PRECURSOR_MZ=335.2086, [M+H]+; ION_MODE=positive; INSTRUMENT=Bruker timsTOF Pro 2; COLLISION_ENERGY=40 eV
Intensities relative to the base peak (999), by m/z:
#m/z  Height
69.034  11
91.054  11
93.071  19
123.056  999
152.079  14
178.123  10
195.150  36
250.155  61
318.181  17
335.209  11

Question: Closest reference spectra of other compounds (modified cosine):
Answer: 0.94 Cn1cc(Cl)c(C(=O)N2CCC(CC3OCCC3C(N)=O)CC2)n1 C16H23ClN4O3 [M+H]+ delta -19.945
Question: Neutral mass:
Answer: 334.2005
Question: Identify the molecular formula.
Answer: C17H26N4O3
Question: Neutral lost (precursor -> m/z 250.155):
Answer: C4H7NO
Question: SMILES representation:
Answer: Cc1cc(C(=O)N2CCC(CC3OCCC3C(N)=O)CC2)n(C)n1
Question: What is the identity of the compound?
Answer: (2R,3R)-2-{[1-(1,3-dimethyl-1H-pyrazole-5-carbonyl)piperidin-4-yl]methyl}oxolane-3-carboxamide
